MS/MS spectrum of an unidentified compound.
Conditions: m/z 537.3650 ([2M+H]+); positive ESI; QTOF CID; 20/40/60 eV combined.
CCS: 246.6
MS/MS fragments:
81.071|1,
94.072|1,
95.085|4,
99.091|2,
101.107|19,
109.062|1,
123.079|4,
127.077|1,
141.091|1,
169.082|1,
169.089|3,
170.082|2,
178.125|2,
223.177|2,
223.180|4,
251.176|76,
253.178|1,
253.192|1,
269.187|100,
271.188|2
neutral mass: 268.1787
formula: C14H24N2O3
smiles: CN1CCN(C(=O)CC2(CC(=O)O)CCCC2)CC1
